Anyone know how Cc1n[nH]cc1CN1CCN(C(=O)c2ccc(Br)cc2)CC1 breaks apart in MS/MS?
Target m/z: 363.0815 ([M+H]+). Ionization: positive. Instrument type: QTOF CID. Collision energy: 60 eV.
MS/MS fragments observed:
95.0613(999)
154.9495(344)
182.9450(382)
